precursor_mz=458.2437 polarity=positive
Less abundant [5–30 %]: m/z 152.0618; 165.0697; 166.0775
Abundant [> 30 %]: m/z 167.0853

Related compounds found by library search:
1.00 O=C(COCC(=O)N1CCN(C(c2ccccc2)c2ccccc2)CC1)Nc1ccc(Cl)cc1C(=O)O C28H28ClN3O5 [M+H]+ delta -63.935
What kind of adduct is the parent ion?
[M+H]+
What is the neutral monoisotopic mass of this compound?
457.2365
Molecular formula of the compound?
C28H31N3O3
Formula, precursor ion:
C28H32N3O3+
Annotate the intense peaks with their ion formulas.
167.0853 C13H11+, 166.0775 C13H10+, 165.0697 C13H9+
Moieties:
ester, methoxy, tertiary amine, urea, benzene ring, piperazine
Q: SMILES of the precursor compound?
COC(=O)C(Cc1ccccc1)NC(=O)N1CCN(C(c2ccccc2)c2ccccc2)CC1
MS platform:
Orbitrap ID-X
Collision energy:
NCE 60%
